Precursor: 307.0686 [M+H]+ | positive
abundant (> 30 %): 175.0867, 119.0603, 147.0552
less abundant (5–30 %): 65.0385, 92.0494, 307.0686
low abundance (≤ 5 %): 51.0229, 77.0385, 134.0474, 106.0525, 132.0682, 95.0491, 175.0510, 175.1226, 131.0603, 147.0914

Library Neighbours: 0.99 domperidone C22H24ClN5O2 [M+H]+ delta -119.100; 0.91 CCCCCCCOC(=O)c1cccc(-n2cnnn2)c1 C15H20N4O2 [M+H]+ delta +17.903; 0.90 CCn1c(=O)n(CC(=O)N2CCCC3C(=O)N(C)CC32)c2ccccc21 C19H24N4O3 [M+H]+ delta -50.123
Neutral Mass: 306.0609
Candidate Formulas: C13H14N4OS2 (+1.4 ppm), C17H13ClF2O (-3.2 ppm), C8H6F4N8O (+4.1 ppm); 41 CHNOPSFCl formulas within 5 ppm
Formula: C13H14N4OS2
Fragments: 175.0867 C10H11N2O+, 147.0552 C8H7N2O+, 119.0603 C7H7N2+
Smiles: Cc1nnc(SCCCn2c(=O)[nH]c3ccccc32)s1
Instrument: Orbitrap ID-X, MSn scans merged into one pseudo-MS2
Collision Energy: stepped or merged NCE 15/20/40/60
